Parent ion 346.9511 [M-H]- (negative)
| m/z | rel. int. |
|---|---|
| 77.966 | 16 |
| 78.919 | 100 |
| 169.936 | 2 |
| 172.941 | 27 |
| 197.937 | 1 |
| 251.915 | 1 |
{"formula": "C11H10BrFN2O3S", "fragments": "172.941 C6H3BrF-, 78.919 Br-, 77.966 NO2S-", "diagnostic_ions": "78.919 = bromide", "smiles": "S(=O)(=O)(NCc1cc(C)no1)c1ccc(Br)cc1F", "instrument": "Bruker timsTOF Pro 2", "collision_energy": "60 eV", "ccs": "165.2"}
